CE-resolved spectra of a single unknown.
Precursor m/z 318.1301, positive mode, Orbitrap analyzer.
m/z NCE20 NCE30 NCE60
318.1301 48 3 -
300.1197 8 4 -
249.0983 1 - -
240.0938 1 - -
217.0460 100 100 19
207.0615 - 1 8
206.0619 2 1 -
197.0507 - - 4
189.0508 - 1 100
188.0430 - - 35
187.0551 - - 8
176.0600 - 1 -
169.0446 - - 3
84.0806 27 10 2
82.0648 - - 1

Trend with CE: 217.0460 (C13H7F2O+) dominant early, 189.0508 (C12H7F2+) dominant late.
What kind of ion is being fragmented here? [M+H]+. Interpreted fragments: 217.0460 C13H7F2O+; 189.0508 C12H7F2+; 188.0430 C12H6F2+; 84.0806 C5H10N+. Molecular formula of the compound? C18H17F2NO2. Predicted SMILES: O=C(c1cccc(-c2c(F)cccc2F)c1)N1CCCC(O)C1.
